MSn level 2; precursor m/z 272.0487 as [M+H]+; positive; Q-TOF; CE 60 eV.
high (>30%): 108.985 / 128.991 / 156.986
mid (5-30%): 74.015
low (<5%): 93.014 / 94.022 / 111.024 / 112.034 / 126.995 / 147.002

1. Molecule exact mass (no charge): 271.0411
2. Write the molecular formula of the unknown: C12H11ClFNO3
3. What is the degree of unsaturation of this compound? 7
4. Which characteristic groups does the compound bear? carboxylic acid, amide, benzene ring, pyrrolidine, aryl fluoride, aryl chloride
5. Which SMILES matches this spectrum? O=C(O)C1CCCN1C(=O)c1cc(Cl)ccc1F
